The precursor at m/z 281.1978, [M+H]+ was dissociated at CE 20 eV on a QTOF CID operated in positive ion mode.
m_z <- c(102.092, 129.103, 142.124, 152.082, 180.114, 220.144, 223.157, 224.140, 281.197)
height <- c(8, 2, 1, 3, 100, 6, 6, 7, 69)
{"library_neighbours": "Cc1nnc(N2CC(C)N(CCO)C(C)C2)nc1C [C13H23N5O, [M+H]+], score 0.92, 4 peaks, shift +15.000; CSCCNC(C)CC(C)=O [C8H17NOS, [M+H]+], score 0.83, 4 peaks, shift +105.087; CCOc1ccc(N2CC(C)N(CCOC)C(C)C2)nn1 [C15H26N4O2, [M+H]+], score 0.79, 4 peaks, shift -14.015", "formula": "C14H24N4O2", "rdbe": "5", "groups": "alcohol, tertiary amine, piperazine", "smiles": "CCn1ccnc(N2CC(C)N(CCO)C(C)C2)c1=O"}
